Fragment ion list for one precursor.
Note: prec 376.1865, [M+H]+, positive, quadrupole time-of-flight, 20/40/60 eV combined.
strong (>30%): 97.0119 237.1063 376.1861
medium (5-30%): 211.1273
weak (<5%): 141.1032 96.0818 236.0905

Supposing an [M+H]+ ion, M works out to 376.1865 - 1.0073 = 375.1792 Da.
Formula: C20H26FN3OS, +3.1 ppm, RDBE 9 (one of 69 candidates at 10 ppm).
Fragment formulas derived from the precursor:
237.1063 C12H17N2OS+, loss of C8H10FN
141.1032 C7H13N2O+, loss of C13H14FNS
96.0818 C6H10N+, loss of C14H17FN2OS
Here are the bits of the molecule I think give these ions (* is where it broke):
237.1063 *C(=O)NCC1CCCN(Cc2cccs2)C1
141.1032 *C(=O)NCC1CCCN(*)C1
The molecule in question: 3-[2-(2-fluorophenyl)ethyl]-1-({1-[(thiophen-2-yl)methyl]piperidin-3-yl}methyl)urea (C20H26FN3OS), SMILES O=C(NCCc1ccccc1F)NCC1CCCN(Cc2cccs2)C1.
Stereochemistry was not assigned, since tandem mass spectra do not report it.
